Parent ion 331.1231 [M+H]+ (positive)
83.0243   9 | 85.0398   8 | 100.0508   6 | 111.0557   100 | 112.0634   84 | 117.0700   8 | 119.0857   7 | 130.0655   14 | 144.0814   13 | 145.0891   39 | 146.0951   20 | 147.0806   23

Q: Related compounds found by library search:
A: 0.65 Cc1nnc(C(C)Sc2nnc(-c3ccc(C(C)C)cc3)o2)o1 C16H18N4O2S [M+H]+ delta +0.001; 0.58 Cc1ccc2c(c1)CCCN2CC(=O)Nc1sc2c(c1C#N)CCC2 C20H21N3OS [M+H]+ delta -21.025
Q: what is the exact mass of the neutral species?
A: 330.1150
Q: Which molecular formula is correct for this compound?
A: C16H18N4O2S
Q: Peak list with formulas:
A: 112.0634 C5H8N2O+; 111.0557 C5H7N2O+; 83.0243 C3H3N2O+
Q: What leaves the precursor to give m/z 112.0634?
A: C11H11N2OS
Q: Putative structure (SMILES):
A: Cc1nnc(C(C)Sc2nnc(-c3c(C)cc(C)cc3C)o2)o1
Q: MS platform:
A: Bruker timsTOF Pro 2
Q: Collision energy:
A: 40 eV
Q: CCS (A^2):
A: 180.7
